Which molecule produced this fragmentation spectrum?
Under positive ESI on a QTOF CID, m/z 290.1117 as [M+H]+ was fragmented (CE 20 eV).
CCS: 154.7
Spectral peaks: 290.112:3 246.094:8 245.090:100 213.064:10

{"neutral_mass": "289.1038", "precursor_ion": "C12H15F3N3O2+", "fragments": "245.090 C11H12F3N2O+, 213.064 C10H8F3N2+", "neutral_losses": "CH3NO (formamide (or NH3 + CO)) to 245.090", "formula": "C12H14F3N3O2", "smiles": "COC1CC(C(N)=O)N(c2cccc(C(F)(F)F)n2)C1"}
